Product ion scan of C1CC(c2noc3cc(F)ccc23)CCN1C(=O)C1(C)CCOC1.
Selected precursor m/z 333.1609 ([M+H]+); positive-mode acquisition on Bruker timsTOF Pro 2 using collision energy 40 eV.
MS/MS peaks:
82.0665 ... 35
85.0660 ... 999
180.1393 ... 27
204.0828 ... 60
219.0944 ... 63
221.1096 ... 52
247.0885 ... 22
303.1504 ... 32
333.1602 ... 37
